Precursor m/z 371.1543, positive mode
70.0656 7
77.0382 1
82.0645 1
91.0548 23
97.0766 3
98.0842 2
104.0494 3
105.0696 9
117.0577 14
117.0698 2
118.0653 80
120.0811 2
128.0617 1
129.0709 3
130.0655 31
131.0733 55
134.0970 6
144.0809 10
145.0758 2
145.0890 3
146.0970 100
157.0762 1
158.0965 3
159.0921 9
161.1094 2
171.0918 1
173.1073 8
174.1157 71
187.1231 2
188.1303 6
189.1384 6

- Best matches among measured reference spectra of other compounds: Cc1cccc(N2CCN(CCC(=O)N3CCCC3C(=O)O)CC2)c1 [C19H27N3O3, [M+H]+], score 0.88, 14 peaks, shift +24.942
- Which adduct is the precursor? [M+H]+
- Uncharged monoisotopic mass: 370.1463
- what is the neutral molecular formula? C19H22N4O2S
- Parent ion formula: C19H23N4O2S+
- Key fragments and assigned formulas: 174.1157 C11H14N2+; 146.0970 C10H12N+; 118.0653 C8H8N+
- RDBE: 11
- Inferred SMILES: N1(c2ccccc2C)CCN(CC2=NS(=O)(=O)c3ccccc3N2)CC1
- Best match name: 3-{[4-(2-methylphenyl)piperazin-1-yl]methyl}-2H-1lambda6,2,4-benzothiadiazine-1,1-dione
- MS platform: Bruker timsTOF Pro 2
- Which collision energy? 60 eV
- Collision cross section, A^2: 183.9
